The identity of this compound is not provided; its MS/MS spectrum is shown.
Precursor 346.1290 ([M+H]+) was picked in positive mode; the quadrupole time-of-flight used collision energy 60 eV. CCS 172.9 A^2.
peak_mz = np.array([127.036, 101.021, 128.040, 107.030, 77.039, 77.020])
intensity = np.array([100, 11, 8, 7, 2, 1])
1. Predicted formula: C16H21F2NO3S
2. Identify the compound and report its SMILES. C(C1CCCO1)N(Cc1cccc(F)c1F)C1CCS(=O)(=O)C1
